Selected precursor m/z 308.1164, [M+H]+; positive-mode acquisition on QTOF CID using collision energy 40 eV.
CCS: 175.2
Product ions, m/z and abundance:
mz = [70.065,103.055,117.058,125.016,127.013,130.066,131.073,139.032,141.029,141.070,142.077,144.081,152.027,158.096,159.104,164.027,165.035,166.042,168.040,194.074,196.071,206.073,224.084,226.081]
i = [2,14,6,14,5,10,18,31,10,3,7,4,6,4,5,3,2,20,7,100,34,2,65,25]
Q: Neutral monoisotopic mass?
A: 307.1088
Q: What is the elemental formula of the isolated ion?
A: C15H19ClN3O2+
Q: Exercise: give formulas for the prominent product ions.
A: 224.084 C12H15ClNO+, 194.074 C11H13ClN+, 166.042 C9H9ClN+, 139.032 C8H8Cl+, 131.073 C9H9N+, 130.066 C9H8N+, 125.016 C7H6Cl+, 103.055 C8H7+
Q: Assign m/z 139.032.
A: C8H8Cl+
Q: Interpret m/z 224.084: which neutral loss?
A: C3H4N2O
Q: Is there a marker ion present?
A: 125.016 = chlorobenzyl
Q: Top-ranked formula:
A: C15H18ClN3O2
Q: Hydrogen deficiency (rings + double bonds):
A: 8
Q: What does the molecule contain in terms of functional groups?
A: tertiary amine; benzene ring; morpholine; aryl chloride
Q: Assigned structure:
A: Cc1nnc(CN2CC(c3cccc(Cl)c3)OCC2C)o1
Q: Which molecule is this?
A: 2-(3-chlorophenyl)-5-methyl-4-[(5-methyl-1,3,4-oxadiazol-2-yl)methyl]morpholine
